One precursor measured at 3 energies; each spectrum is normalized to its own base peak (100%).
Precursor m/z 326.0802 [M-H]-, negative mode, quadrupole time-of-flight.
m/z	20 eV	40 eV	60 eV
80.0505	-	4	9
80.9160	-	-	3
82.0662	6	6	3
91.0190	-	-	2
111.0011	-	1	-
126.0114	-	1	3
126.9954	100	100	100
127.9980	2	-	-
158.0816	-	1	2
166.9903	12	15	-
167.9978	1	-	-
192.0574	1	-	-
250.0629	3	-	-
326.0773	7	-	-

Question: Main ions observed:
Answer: 166.9903 C8H4ClO2-; 126.9954 C6H4ClO-
Question: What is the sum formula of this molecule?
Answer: C15H18ClNO5
Question: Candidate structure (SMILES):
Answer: COCC1(C(=O)O)CCCN1C(=O)COc1ccc(Cl)cc1
